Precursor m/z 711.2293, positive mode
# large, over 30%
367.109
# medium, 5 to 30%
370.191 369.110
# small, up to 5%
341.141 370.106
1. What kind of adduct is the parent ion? [2M+Na]+
2. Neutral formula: C18H20N2O3S
3. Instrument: Bruker timsTOF Pro 2
4. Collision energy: 40 eV
5. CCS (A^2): 263.1
